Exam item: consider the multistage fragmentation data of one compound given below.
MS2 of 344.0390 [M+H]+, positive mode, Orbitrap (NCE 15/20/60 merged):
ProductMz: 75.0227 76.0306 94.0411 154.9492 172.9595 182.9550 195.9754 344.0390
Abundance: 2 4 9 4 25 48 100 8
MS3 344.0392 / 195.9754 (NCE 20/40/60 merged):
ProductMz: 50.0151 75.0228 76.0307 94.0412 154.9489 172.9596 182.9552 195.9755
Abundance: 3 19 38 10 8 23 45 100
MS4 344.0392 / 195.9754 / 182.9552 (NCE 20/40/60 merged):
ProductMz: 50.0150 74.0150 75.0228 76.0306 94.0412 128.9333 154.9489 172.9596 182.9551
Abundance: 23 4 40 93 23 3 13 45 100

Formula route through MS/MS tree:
C16H15BrN3O+, minus C8H8N2O gives C8H7BrN+
1. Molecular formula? C16H14BrN3O
2. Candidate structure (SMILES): CC(=Nn1c(C)cc(C)c(C#N)c1=O)c1ccc(Br)cc1
3. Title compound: 1-{[(1E)-1-(4-bromophenyl)ethylidene]amino}-4,6-dimethyl-2-oxo-1,2-dihydropyridine-3-carbonitrile
